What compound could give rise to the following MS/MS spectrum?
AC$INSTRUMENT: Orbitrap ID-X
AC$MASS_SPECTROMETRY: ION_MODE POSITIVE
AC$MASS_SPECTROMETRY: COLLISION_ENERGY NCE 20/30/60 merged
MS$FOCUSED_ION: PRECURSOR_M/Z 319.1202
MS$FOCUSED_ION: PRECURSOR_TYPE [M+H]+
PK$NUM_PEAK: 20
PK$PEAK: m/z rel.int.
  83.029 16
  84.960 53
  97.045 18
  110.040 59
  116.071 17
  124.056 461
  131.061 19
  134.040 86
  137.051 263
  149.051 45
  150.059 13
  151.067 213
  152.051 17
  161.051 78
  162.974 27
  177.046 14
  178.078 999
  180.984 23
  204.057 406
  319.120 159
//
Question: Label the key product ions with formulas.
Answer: 204.057 C10H7FN3O+; 178.078 C9H9FN3+; 161.051 C9H6FN2+
Question: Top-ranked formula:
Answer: C15H15FN4O3
Question: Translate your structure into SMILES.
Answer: O=C(Nc1ccnn1-c1ccc(F)cc1)NC1CC(C(=O)O)C1
